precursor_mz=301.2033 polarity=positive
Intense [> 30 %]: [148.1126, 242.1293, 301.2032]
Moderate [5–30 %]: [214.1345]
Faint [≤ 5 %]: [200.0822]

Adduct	[M+H]+
Candidate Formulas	C15H29N2O2P (-2.1 ppm), C17H24N4O (+3.4 ppm), C17H32S2 (+4.9 ppm), C14H28N4OS (-7.9 ppm); 11 CHNOPSFCl formulas within 10 ppm
Formula	C17H24N4O
Precursor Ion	C17H25N4O+
Fragments	242.1293 C14H16N3O+, 214.1345 C13H16N3+, 148.1126 C10H14N+
Groups	amide; tertiary amine; benzene ring; pyrazole
Smiles	CCN(C)C(C(=O)Nc1cc(C(C)C)n[nH]1)c1ccccc1
Instrument	Bruker timsTOF Pro 2
Collision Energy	20 eV
Ccs	171.9
